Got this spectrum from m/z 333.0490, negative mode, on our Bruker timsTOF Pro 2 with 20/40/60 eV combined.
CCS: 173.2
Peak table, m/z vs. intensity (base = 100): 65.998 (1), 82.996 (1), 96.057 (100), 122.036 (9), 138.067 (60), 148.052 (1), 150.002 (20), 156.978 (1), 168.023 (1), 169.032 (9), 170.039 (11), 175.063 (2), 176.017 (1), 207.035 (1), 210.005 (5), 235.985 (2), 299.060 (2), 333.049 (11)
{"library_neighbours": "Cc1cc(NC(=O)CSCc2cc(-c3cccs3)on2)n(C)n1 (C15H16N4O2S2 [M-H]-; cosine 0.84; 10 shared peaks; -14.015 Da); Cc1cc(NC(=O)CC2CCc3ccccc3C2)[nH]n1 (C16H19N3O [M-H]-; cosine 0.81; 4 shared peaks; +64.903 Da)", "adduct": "[M-H]-", "neutral_mass": "334.0558", "candidate_formulas": "C14H14N4O2S2 (+1.4 ppm), C9H20FN2O4PS2 (-7.0 ppm), C12H5F3N8O (+7.3 ppm); 111 CHNOPSFCl formulas within 10 ppm", "formula": "C14H14N4O2S2", "fragments": "150.002 C7H4NOS-, 138.067 C6H8N3O-, 96.057 C4H6N3-", "smiles": "Cc1cc(NC(=O)CSCc2cc(-c3cccs3)on2)[nH]n1"}
